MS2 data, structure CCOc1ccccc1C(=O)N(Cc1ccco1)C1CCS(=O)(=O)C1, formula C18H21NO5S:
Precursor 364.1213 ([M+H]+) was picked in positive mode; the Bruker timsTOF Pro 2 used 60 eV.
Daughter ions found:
       Peak mass/charge       I [%]  assignment
          1      81.034         100      C5H5O+
          2     121.029          26     C7H5O2+
          3      93.034           5      C6H5O+
          4     121.065           5      C8H9O+
          5     103.054           3       C8H7+
          6     131.050           2      C9H7O+
Ion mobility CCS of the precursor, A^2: 179.1
